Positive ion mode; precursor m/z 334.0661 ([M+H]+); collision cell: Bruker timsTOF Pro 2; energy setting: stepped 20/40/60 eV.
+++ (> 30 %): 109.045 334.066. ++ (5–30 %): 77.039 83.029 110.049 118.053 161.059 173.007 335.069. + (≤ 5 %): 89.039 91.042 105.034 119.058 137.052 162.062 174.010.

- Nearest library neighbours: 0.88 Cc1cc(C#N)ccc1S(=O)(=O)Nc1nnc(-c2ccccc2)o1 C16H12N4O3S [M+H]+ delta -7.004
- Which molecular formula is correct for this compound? C15H12FN3O3S
- Suggested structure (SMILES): Cc1cc(F)cc(S(=O)(=O)Nc2nnc(-c3ccccc3)o2)c1
